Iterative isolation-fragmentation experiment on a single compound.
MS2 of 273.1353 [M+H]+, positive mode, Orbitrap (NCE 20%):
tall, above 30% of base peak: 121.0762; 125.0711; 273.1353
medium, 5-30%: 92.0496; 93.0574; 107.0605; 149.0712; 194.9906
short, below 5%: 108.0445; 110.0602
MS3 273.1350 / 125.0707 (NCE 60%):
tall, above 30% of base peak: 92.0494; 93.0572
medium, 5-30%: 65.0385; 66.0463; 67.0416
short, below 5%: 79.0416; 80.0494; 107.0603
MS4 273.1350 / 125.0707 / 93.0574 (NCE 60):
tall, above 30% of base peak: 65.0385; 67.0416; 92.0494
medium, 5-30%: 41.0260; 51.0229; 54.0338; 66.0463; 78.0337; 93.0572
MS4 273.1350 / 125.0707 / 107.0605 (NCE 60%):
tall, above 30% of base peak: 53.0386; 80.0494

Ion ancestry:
C14H17N4O2+, minus C8H8N2O gives C6H9N2O+, minus H2NO gives C6H7N+
C14H17N4O2+, minus C8H8N2O gives C6H9N2O+, minus H2O gives C6H7N2+
1. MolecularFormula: C14H16N4O2
2. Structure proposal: O=C(NOCc1cccnc1)C1CCCc2cn[nH]c21
